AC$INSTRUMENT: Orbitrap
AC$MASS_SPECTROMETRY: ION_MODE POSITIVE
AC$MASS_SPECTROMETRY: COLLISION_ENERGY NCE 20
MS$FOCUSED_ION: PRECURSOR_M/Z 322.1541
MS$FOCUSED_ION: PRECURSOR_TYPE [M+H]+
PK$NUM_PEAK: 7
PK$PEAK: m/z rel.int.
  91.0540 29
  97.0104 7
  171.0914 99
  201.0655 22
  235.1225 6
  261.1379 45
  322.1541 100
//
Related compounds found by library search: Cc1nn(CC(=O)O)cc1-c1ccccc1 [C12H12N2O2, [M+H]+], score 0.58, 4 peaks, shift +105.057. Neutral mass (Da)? 321.1477. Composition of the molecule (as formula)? C19H19N3O2. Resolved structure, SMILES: CC(NC(=O)OCc1ccccc1)c1ncc(-c2ccccc2)[nH]1.
